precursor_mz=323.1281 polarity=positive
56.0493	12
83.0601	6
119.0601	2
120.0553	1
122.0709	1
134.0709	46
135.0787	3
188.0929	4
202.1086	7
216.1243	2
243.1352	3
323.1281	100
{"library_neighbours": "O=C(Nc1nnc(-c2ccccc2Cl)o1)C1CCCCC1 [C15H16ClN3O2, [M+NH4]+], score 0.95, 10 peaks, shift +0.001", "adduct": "[M+H]+", "formula": "C13H18N6O2S", "groups": "sulfonamide; piperazine; imidazole", "smiles": "C1CN(S(C)(=O)=O)CCN1c1ccc(-n2ccnc2C)nn1", "instrument": "Orbitrap ID-X", "collision_energy": "stepped or merged NCE 20/60"}
